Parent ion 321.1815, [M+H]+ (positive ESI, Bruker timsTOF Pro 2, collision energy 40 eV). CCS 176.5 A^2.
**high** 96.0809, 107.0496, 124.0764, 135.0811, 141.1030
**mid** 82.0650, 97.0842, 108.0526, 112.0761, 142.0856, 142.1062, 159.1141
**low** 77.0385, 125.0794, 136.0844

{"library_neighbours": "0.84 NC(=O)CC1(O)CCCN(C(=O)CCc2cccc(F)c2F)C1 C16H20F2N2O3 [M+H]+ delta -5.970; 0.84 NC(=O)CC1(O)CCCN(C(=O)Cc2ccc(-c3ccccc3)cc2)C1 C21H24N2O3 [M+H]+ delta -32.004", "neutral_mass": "320.1736", "formula": "C17H24N2O4", "groups": "amide; alcohol; benzene ring; piperidine", "smiles": "CCOc1ccc(CC(=O)N2CCCC(O)(CC(N)=O)C2)cc1", "name": "2-{1-[2-(4-ethoxyphenyl)acetyl]-3-hydroxypiperidin-3-yl}acetamide"}
